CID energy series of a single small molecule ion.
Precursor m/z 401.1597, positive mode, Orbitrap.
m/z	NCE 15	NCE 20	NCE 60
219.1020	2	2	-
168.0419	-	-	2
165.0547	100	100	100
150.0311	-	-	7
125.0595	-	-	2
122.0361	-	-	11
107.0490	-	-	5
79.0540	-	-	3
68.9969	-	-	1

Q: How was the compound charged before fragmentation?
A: [M+H]+
Q: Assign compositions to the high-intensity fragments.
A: 165.0547 C9H9O3+, 122.0361 C7H6O2+
Q: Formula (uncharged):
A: C22H24O7
Q: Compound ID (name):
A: Kasanosin C
Q: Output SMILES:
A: c1(O)cc(C)c(C(=O)OC2(C)C(=O)C3=C(C=C(C=CC)OC3)CC2O)c(OC)c1
